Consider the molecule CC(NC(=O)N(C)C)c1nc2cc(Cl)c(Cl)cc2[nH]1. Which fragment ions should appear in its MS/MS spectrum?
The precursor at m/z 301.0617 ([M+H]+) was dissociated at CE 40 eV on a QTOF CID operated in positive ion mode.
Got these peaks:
159.972:5 177.022:3 178.030:15 212.999:100
CCS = 168.8
